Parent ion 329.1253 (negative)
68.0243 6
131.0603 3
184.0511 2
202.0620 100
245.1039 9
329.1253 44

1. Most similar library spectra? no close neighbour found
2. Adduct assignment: [M-H]-
3. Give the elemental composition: C16H18N4O4
4. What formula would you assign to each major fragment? 245.1039 C12H13N4O2-, 68.0243 C2H2N3-
5. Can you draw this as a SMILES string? c1ccc(Cn2cncn2)c(C(=O)N2CCOC(CC(=O)O)C2)c1
6. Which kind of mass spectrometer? Bruker timsTOF Pro 2
7. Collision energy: 20 eV
8. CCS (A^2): 190.3
